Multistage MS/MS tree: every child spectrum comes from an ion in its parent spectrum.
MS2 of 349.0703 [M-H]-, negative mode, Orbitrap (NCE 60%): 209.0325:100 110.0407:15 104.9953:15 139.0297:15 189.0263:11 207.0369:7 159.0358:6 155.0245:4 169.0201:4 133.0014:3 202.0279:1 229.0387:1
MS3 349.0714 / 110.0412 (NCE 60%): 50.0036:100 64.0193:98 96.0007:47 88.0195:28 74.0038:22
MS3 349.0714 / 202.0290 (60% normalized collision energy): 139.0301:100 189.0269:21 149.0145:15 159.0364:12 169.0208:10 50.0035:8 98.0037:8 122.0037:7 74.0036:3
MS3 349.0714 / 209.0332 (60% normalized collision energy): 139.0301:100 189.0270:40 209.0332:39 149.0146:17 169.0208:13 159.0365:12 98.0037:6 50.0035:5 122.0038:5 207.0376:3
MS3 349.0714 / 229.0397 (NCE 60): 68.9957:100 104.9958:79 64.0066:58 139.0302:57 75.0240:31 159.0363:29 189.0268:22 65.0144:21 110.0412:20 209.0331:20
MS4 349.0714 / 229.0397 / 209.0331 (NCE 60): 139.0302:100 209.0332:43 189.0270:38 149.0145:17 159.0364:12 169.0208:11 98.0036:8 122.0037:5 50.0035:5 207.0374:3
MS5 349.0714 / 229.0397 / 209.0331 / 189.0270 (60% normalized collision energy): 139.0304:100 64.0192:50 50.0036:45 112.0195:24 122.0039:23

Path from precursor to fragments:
C16H9F4N4O-, minus C6H5FN2O gives C10H4F3N2-
C16H9F4N4O-, minus C6H4N2O gives C10H5F4N2-, minus FH gives C10H4F3N2-, minus FH gives C10H3F2N2-
Question: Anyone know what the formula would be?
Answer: C16H10F4N4O
Question: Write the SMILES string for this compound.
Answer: c1cnccc1NC(=O)c1cnn(-c2ccccc2F)c1C(F)(F)F
